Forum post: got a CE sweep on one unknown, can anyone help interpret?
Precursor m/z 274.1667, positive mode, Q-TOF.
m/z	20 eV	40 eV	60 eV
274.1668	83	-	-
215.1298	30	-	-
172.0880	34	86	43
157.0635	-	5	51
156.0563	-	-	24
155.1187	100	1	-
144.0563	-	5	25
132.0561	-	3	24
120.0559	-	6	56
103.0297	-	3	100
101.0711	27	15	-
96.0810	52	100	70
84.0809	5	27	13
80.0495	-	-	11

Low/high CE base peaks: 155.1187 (C8H15N2O+) / 103.0297 (C6H3N2+).
Question: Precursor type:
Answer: [M+H]+
Question: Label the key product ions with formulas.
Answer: 215.1298 C12H15N4+, 172.0880 C10H10N3+, 156.0563 C9H6N3+, 155.1187 C8H15N2O+, 144.0563 C8H6N3+, 132.0561 C7H6N3+, 120.0559 C6H6N3+, 103.0297 C6H3N2+
Question: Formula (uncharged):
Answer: C14H19N5O
Question: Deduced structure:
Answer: CNC(=O)CN1CCC(Nc2ccc(C#N)cn2)CC1
